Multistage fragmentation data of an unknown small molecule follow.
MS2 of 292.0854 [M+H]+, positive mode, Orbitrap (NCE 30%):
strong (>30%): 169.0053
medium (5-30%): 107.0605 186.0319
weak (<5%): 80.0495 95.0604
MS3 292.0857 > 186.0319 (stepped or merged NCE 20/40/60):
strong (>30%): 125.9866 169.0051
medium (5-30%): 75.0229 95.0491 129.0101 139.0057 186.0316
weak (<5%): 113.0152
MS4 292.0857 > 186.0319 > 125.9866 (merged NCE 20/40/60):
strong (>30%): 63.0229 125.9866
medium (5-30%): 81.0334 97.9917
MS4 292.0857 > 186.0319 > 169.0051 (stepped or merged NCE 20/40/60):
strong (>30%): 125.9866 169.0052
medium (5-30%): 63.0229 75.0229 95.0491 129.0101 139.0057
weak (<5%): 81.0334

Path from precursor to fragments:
C14H15ClN3O2+ -(C6H6N2)-> C8H9ClNO2+ -(C2H6NO)-> C6H3ClO+
C14H15ClN3O2+ -(C6H6N2)-> C8H9ClNO2+ -(H3N)-> C8H6ClO2+
Write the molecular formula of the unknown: C14H14ClN3O2
Top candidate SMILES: O(C)c1cc(Cl)ccc1C(=O)N1CCc2nc[nH]c2C1
Chemical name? 5-(4-CHLORO-2-METHOXYBENZOYL)-4,5,6,7-TETRAHYDRO-1H-IMIDAZO[4,5-C]PYRIDINE
